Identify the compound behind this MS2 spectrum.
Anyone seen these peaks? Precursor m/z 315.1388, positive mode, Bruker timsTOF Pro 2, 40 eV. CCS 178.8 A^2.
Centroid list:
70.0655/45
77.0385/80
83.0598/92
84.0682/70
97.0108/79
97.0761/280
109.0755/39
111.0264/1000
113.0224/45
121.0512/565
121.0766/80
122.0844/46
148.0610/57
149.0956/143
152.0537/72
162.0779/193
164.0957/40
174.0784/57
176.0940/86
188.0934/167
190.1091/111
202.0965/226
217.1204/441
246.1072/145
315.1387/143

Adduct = [M+H]+
Neutral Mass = 314.1314
Precursor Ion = C15H19N6S+
Fragments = 217.1204 C10H13N6+; 202.0965 C9H10N6+; 121.0512 C5H5N4+; 111.0264 C6H7S+; 97.0761 C5H9N2+
Formula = C15H18N6S
Groups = tertiary amine, piperazine, thiophene
Smiles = c1csc(CCN2CCN(c3ccc4nncn4n3)CC2)c1
